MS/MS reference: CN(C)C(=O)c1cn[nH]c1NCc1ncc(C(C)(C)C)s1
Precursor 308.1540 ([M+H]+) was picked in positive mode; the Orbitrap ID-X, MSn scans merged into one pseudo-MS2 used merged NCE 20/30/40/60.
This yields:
51.023	19
65.038	29
91.054	72
93.070	38
127.057	89
154.068	59	C8H12NS+
186.058	19
263.096	100	C12H15N4OS+
